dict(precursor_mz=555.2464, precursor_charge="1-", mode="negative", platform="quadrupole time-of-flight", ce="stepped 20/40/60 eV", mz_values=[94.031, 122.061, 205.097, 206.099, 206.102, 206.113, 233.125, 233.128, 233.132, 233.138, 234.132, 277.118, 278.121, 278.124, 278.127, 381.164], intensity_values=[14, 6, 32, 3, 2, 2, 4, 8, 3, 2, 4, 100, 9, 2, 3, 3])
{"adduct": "[2M-H]-", "formula": "C14H18N2O4", "fragments": "277.118 C14H17N2O4-; 233.128 C13H17N2O2-; 205.097 C11H13N2O2-; 122.061 C7H8NO-; 94.031 C5H4NO-", "smiles": "CCOc1ncccc1C(=O)N1CCCC(C(=O)O)C1"}
